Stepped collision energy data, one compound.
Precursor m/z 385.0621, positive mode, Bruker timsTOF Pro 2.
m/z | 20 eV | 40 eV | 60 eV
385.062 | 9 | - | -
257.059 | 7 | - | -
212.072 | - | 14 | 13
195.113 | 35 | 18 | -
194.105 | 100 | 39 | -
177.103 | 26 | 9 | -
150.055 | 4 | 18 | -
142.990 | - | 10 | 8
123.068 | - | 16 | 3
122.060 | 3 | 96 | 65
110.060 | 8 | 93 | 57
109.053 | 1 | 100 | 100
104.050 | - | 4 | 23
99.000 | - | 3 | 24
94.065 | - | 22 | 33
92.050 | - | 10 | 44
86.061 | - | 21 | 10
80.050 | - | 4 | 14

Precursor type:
[M+H]+
Major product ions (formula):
195.113 C10H15N2O2+; 194.105 C10H14N2O2+; 177.103 C10H13N2O+; 150.055 C8H8NO2+; 122.060 C7H8NO+; 110.060 C6H8NO+; 104.050 C7H6N+; 99.000 C5H4Cl+
Deduce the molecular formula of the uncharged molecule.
C16H17ClN2O5S
Resolved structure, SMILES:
CCNC(=O)COc1cccc(NS(=O)(=O)c2cccc(Cl)c2O)c1
